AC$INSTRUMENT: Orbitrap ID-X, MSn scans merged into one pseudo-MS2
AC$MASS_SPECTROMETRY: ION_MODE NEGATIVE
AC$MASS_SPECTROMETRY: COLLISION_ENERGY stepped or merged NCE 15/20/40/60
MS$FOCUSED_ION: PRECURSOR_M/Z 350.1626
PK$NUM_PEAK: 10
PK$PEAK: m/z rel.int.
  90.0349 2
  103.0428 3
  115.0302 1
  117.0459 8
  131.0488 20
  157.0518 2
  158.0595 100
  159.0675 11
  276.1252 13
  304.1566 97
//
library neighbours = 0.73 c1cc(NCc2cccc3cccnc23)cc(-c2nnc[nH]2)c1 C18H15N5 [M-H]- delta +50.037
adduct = [M+HCOO]-
formula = C18H19N5
fragments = 304.1566 C18H18N5-, 276.1252 C16H14N5-, 159.0675 C8H7N4-, 158.0595 C8H6N4-, 117.0459 C7H5N2-, 103.0428 C7H5N-
neutral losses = CH2O2 (formic acid from the adduct) to 304.1566
smiles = c1cc(NCc2ccc(C3CCC3)nc2)cc(-c2ncn[nH]2)c1
